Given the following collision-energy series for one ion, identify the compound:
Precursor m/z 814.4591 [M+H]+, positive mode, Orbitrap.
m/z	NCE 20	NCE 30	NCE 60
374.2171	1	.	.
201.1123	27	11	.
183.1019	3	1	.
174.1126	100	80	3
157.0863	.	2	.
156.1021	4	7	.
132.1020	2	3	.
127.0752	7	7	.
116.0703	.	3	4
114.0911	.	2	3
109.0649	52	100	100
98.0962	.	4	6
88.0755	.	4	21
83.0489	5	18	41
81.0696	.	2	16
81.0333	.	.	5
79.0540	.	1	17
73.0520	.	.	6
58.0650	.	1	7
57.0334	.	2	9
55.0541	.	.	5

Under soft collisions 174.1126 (C8H16NO3+) leads; under hard collisions 109.0649 (C7H9O+) leads.
- What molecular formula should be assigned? C41H67NO15
- Identify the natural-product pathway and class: Polyketides; Macrolides; Erythromycins
- Predicted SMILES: CCC(=O)OC1CC(=O)OC(C)CC=CC=CC(O)C(C)CC(CC=O)C(OC2OC(C)C(OC3CC(C)(O)C(OC(=O)CC)C(C)O3)C(N(C)C)C2O)C1OC
- Which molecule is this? Midecamycin
- Typical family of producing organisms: Streptomycetaceae
